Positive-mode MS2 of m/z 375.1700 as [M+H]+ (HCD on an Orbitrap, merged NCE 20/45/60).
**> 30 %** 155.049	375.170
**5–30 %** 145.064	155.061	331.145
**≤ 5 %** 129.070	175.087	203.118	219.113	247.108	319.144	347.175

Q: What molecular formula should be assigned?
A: C23H22N2O3
Q: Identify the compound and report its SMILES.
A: c1cccc2c(C(=O)Nc3ccc(N4CCCCC4=O)c(OC)c3)cccc12
